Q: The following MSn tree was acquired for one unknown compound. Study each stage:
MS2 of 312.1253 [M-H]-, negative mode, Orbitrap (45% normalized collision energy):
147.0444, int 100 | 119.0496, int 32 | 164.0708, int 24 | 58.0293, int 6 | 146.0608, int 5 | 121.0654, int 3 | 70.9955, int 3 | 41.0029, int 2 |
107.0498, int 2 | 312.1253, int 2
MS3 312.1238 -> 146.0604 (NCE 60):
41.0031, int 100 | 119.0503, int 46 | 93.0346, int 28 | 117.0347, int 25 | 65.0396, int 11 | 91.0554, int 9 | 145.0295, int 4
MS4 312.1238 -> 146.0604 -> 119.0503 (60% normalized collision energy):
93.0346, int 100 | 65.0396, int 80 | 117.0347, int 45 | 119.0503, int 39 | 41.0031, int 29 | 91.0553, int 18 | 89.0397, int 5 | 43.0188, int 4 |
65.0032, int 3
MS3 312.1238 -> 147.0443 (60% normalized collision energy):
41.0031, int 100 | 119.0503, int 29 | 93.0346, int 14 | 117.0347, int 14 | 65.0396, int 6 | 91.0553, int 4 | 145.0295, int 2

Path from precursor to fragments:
C18H18NO4- -(C9H10O3)-> C9H8NO- -(CHN)-> C8H7O-
C18H18NO4- -(C9H11NO2)-> C9H7O2-
FORMULA	C18H19NO4
SMILES	c1cc(CCNC(=O)c2ccccc2CCO)cc2c1OCO2
NAME	N-[2-(1,3-benzodioxol-5-yl)ethyl]-2-(2-hydroxyethyl)benzamide
